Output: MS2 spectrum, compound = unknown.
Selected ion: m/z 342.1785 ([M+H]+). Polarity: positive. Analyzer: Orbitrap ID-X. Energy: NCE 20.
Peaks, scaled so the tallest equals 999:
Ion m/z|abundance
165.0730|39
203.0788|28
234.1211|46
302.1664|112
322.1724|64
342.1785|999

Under [M+H]+, neutral M equals 342.1785 - 1.0073 = 341.1712 Da.
A 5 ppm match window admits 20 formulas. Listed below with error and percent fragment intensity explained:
C7H20F5N9O +0.4 ppm, 38%
C11H24FN5O6 +0.5 ppm, 48%
C17H22F3N3O -0.8 ppm, 48%
C12H28FN5OS2 -2.1 ppm, 48%
C20H21F2N3 +2.5 ppm, 38%
On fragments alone C17H22F3N3O and C11H24FN5O6 are a draw. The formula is C17H22F3N3O (-0.8 ppm, RDBE 7).
Reading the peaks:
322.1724 C17H22F2N3O+, loss of hydrogen fluoride (FH)
302.1664 C17H21FN3O+, loss of F2H2
234.1211 C10H15F3N3+, loss of C7H8O
Candidate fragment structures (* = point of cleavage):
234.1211 *N(C)CC1CCc2nc(C(F)(F)F)cn2C1
Which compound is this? N-methyl-N-{[2-(trifluoromethyl)-5H,6H,7H,8H-imidazo[1,2-a]pyridin-6-yl]methyl}hept-6-ynamide, C17H22F3N3O, SMILES C#CCCCCC(=O)N(C)CC1CCc2nc(C(F)(F)F)cn2C1.
